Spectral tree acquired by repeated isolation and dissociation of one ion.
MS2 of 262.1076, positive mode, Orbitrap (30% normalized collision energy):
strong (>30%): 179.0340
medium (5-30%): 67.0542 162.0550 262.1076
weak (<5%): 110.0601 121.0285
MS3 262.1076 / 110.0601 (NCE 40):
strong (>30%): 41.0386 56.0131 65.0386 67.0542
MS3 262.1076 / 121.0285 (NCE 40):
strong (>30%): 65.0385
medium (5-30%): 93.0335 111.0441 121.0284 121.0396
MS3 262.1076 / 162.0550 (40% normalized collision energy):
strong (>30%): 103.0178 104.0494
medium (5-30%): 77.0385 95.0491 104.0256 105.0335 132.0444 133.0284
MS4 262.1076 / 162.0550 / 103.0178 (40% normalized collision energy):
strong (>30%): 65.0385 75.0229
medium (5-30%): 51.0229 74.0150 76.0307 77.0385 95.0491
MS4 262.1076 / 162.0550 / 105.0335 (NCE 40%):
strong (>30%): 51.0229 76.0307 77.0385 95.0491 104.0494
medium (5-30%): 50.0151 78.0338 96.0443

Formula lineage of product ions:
C14H16NO4+, minus C8H8O3 gives C6H8NO+
C14H16NO4+, minus C7H11NO2 gives C7H5O2+
C14H16NO4+, minus C5H8O2 gives C9H8NO2+, minus C2H5NO gives C7H3O+
C14H16NO4+, minus C5H8O2 gives C9H8NO2+, minus C2H3NO gives C7H5O+
- Ionization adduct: [M+H]+
- MolecularFormula: C14H15NO4
- Structure, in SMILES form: O=C(O)COc1ccc(C(=O)N2CC=CCC2)cc1
